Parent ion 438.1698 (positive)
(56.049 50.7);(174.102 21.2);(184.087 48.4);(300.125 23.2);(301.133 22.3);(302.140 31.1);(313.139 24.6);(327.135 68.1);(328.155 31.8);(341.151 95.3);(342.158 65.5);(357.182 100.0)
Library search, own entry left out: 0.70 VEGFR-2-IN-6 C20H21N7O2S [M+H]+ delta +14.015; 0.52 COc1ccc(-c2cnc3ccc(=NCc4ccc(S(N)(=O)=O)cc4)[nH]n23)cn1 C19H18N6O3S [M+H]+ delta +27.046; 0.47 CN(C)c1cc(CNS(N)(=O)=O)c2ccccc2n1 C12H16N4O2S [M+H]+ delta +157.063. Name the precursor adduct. [M+H]+. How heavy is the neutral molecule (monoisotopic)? 437.1634. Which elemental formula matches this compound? C21H23N7O2S. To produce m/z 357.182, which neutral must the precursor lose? H3NO2S. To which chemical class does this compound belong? Organic nitrogen compounds > Organonitrogen compounds > Amines. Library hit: Pazopanib. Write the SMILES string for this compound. c1c(N(C)c2ccnc(Nc3ccc(C)c(S(N)(=O)=O)c3)n2)ccc2c(C)n(C)nc12. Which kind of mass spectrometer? Orbitrap ID-X. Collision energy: NCE 60.
